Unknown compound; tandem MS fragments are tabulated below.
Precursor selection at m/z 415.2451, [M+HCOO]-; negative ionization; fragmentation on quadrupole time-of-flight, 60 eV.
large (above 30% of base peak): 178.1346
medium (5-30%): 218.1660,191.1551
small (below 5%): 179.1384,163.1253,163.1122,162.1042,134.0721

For [M+HCOO]- the neutral molecule weighs 415.2451 - 44.9982 = 370.2469.
29 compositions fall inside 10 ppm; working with C20H30N6O (-3.3 ppm; RDBE 9).
The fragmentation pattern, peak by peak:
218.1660 C13H20N3-, loss of C8H11N3O3
191.1551 C12H19N2-, loss of C9H12N4O3
178.1346 C10H16N3-, loss of C11H15N3O3
Result: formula C20H30N6O, SMILES CCn1cc(C2NC(=O)CCC2Nc2cc(C(C)C)nc(C(C)C)n2)cn1
